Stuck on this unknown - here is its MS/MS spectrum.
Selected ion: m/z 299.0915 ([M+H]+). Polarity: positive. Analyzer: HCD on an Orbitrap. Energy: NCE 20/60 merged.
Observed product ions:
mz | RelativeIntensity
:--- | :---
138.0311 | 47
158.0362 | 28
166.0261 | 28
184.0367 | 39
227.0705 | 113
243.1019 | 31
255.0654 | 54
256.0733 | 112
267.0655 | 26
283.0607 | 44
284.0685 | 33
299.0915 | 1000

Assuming [M+H]+, what neutral mass results? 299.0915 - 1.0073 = 298.0842 Da.
5 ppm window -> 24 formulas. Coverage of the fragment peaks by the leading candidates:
C8H16FN4O5P 0.0 ppm, 100%
C17H14O5 +0.3 ppm, 100%
C9H16ClFN4O4 -0.6 ppm, 88%
C15H16F2O2S +1.1 ppm, 100%
Parsimony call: C17H14O5 (+0.3 ppm, RDBE 11) beats C15H16F2O2S, which covers the fragments equally but needs more heteroatom kinds.
Given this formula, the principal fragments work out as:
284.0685 C16H12O5+, loss of a methyl radical (CH3)
283.0607 C16H11O5+, loss of CH4
256.0733 C15H12O4+, loss of C2H3O
255.0654 C15H11O4+, loss of C2H4O
227.0705 C14H11O3+, loss of C3H4O2
Conclusion: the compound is COc1ccc(-c2coc3cc(OC)cc(O)c3c2=O)cc1, formula C17H14O5.
Which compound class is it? Phenylpropanoids and polyketides / Isoflavonoids
